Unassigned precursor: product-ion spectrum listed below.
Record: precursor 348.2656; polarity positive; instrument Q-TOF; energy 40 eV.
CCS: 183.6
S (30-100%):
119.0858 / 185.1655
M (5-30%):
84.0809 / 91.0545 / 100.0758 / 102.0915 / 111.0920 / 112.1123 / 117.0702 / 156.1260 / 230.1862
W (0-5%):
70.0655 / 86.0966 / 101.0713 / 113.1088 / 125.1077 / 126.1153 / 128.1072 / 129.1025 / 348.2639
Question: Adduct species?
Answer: [M+H]+
Question: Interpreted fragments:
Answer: 185.1655 C10H21N2O+; 156.1260 C8H16N2O+; 119.0858 C9H11+; 117.0702 C9H9+; 102.0915 C5H12NO+; 100.0758 C5H10NO+; 91.0545 C7H7+; 84.0809 C5H10N+
Question: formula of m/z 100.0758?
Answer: C5H10NO+
Question: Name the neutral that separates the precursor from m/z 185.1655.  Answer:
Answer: C10H13NO
Question: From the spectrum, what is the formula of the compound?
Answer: C20H33N3O2
Question: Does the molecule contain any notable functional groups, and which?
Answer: amide; alcohol; tertiary amine; benzene ring; piperazine
Question: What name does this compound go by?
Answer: 2-[3-ethyl-4-(2-hydroxypropyl)piperazin-1-yl]-N-[1-(2-methylphenyl)ethyl]acetamide
Question: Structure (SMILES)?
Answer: CCC1CN(CC(=O)NC(C)c2ccccc2C)CCN1CC(C)O
